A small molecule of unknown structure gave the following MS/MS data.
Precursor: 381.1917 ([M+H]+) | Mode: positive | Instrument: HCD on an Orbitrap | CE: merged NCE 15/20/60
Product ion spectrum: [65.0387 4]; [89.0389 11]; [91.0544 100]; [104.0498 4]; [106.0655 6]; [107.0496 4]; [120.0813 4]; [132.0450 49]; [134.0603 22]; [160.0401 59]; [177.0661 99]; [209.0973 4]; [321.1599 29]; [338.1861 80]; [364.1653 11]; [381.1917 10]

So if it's [M+H]+, the molecule itself is 381.1917 - 1.0073 = 380.1844 Da.
Entry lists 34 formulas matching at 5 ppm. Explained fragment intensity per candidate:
C21H24N4O3 -1.1 ppm, 100%
C16H25ClN8O +1.2 ppm, 99%
C15H25N8O2P +1.6 ppm, 100%
C14H21FN10O2 +3.0 ppm, 100%
Coverage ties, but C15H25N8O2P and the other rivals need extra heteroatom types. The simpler C21H24N4O3 is right (-1.1 ppm; RDBE 12).
Top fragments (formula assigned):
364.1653 C21H22N3O3+, loss of ammonia (H3N)
338.1861 C20H24N3O2+, loss of isocyanic acid (CHNO)
321.1599 C20H21N2O2+, loss of CH4N2O
177.0661 C9H9N2O2+, loss of C12H16N2O
160.0401 C9H6NO2+, loss of C12H19N3O
134.0603 C8H8NO+, loss of C13H17N3O2
132.0450 C8H6NO+, loss of C13H19N3O2
91.0544 C7H7+, loss of C14H18N4O3; benzyl/tropylium
89.0389 C7H5+, loss of C14H20N4O3
Each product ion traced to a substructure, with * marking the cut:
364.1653 *C(=O)NCc1ccc(C(=O)NCC2CC(=O)N(Cc3ccccc3)C2)cc1
338.1861 *NCc1ccc(C(=O)NCC2CC(=O)N(Cc3ccccc3)C2)cc1
321.1599 *Cc1ccc(C(=O)NCC2CC(=O)N(Cc3ccccc3)C2)cc1
177.0661 *C(=O)c1ccc(CNC(N)=O)cc1
With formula C21H24N4O3, the structure that explains the spectrum is NC(=O)NCc1ccc(C(=O)NCC2CC(=O)N(Cc3ccccc3)C2)cc1.
Heads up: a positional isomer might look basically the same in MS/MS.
